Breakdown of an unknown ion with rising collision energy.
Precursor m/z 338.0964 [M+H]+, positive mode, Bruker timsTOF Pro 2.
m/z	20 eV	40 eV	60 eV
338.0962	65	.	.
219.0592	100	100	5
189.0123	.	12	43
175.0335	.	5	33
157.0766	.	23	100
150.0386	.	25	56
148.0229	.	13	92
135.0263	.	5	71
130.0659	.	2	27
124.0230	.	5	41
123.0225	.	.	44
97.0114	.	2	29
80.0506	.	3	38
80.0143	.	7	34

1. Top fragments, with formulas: 219.0592 C11H11N2OS+, 189.0123 C9H5N2OS+, 175.0335 C9H7N2S+, 130.0659 C9H8N+, 97.0114 C5H5S+, 80.0143 C4H2NO+
2. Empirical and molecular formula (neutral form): C18H15N3O2S
3. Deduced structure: Cc1ccc(-c2ccc(=O)n(CCOc3ccc(C#N)cc3)n2)s1
